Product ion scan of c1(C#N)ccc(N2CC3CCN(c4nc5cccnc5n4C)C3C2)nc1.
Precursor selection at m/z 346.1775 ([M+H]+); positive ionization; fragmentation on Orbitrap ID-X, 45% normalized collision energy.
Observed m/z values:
198.1024:100[C12H12N3+] 346.1767:28[C19H20N7+] 227.1290:24[C13H15N4+] 161.0820:14[C8H9N4+] 170.0711:13[C10H8N3+] 79.0540:9[C6H7+] 149.0819:9[C7H9N4+] 172.0868:7[C10H10N3+] 120.0553:7[C6H6N3+] 132.0553:6[C7H6N3+] 67.0540:4[C5H7+] 134.0711:4[C7H8N3+] 201.1134:3[C11H13N4+] 215.1289:2[C12H15N4+] 148.0741:2[C7H8N4+]
